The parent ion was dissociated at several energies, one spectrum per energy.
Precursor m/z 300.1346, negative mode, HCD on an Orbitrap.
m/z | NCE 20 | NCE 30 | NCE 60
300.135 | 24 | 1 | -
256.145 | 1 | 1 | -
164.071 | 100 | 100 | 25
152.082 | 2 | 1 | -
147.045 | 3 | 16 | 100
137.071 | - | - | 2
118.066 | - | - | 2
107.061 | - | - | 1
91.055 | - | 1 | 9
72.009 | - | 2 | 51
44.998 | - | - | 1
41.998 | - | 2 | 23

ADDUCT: [M-H]-
FRAGMENTS: 147.045 C9H7O2-; 72.009 C2H2NO2-; 41.998 CNO-
FORMULA: C16H19N3O3
SMILES: Cc1n[nH]c(C)c1CC(=O)NC(Cc1ccccc1)C(=O)O
